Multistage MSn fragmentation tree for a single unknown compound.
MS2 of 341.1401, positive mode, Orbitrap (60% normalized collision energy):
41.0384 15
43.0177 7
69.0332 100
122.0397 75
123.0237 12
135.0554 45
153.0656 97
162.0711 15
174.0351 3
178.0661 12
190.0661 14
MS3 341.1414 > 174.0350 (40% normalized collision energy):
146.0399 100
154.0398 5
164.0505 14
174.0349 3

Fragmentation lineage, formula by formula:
C18H18FN4O2+ -(C8H13N3O)-> C10H5FNO+
Ionization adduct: [M+H]+. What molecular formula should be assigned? C18H17FN4O2. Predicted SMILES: O=C(NCCc1coc(-c2ccc(F)cc2)n1)c1n[nH]c2c1CCC2.
